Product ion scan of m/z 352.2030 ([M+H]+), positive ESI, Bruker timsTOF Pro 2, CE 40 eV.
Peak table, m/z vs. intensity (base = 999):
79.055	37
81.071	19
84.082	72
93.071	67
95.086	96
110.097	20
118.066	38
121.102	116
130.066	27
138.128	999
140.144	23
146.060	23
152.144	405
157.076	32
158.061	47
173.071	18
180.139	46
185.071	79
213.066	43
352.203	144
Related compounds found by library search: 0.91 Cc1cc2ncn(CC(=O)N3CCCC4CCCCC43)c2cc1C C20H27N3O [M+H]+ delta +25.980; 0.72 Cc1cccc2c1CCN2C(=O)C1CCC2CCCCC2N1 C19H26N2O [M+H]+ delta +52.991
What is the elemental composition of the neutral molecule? C21H25N3O2
Telltale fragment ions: 84.082 = tetrahydropyridinium (piperidine type)
Substructure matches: amide; benzene ring; piperidine; pyrimidine
Annotated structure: O=C(Cn1cncc(-c2ccccc2)c1=O)N1CCCC2CCCCC21
